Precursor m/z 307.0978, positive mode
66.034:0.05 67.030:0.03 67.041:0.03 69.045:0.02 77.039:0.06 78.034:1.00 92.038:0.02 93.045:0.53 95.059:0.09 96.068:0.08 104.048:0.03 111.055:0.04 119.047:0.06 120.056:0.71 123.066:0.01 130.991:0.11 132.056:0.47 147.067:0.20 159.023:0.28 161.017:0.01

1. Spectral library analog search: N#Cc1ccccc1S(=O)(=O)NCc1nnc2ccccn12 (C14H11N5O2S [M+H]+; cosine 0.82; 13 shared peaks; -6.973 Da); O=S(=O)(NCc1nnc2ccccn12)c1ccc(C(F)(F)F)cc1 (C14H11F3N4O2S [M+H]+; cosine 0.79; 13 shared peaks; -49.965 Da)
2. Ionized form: [M+H]+
3. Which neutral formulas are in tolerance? C12H11F5N4 (+0.4 ppm), C9H15FN6O3S (-1.7 ppm), C12H14N6O2S (+2.1 ppm), C9H20FO8P (+8.3 ppm), C11H21F3O2S2 (-9.7 ppm); 61 CHNOPSFCl formulas within 10 ppm
4. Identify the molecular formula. C12H14N6O2S
5. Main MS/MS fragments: 120.056 C6H6N3+, 93.045 C5H5N2+, 78.034 C5H4N+
6. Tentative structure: CCn1cc(S(=O)(=O)NCc2nnc3ccccn23)cn1
7. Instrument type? Bruker timsTOF Pro 2
8. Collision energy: 60 eV
9. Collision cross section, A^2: 169.8
